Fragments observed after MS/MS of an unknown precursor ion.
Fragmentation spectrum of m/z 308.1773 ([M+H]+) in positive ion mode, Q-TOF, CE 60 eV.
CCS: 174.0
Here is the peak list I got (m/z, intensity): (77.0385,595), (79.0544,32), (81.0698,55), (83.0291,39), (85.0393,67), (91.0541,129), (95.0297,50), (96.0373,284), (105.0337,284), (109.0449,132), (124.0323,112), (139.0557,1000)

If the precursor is [M+H]+, then M = 308.1773 - 1.0073 = 307.1700 Da.
Accurate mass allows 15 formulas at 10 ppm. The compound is C16H22FN3O2 (+1.4 ppm, 7 rings plus double bonds).
Explaining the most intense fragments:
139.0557 C8H8FO+, loss of C8H15N3O
109.0449 C7H6F+, loss of C9H17N3O2; fluorobenzyl
105.0337 C7H5O+, loss of C9H18FN3O
96.0373 C6H5F+, loss of C10H18N3O2
95.0297 C6H4F+, loss of C10H19N3O2
91.0541 C7H7+, loss of C9H16FN3O2; benzyl/tropylium
85.0393 C3H5N2O+, loss of C13H18FNO
81.0698 C6H9+, loss of C10H14FN3O2
77.0385 C6H5+, loss of C10H18FN3O2; phenyl
Candidate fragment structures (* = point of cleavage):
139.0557 *Cc1ccc(OC)c(F)c1
109.0449 *Cc1ccc(*)c(F)c1
105.0337 *c1ccc(OC)c(*)c1
96.0373 *c1ccc(*)c(F)c1
Thus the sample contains 8-amino-N-[(3-fluoro-4-methoxyphenyl)methyl]-6-azaspiro[3.4]octane-6-carboxamide (C16H22FN3O2), drawn as c1cc(CNC(=O)N2CC(N)C3(CCC3)C2)cc(F)c1OC.
